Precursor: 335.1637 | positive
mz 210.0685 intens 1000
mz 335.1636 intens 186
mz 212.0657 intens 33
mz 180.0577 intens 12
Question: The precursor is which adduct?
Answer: [M+H]+
Question: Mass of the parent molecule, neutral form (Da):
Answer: 334.1560
Question: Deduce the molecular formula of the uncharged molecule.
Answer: C17H23ClN4O
Question: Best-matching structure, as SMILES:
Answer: CC(C)Cn1ncnc1CN1CCOC(c2cccc(Cl)c2)C1
Question: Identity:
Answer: 2-(3-chlorophenyl)-4-{[1-(2-methylpropyl)-1H-1,2,4-triazol-5-yl]methyl}morpholine
Question: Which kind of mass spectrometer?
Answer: Bruker timsTOF Pro 2
Question: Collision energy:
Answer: 20 eV
Question: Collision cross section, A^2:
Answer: 184.9
